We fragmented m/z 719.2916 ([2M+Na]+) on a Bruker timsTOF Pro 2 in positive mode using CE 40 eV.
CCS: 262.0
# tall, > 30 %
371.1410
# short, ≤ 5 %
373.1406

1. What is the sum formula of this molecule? C18H24N2O3S
